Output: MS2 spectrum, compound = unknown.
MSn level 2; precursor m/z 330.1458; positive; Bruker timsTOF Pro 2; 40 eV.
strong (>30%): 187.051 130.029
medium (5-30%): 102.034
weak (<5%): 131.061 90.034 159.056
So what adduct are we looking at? [M+H]+. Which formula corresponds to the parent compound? C17H19N3O4. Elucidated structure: Cc1noc(-c2ccccc2C(=O)NCC2OC(=O)CC2(C)C)n1. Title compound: N-[(3,3-dimethyl-5-oxooxolan-2-yl)methyl]-2-(3-methyl-1,2,4-oxadiazol-5-yl)benzamide.
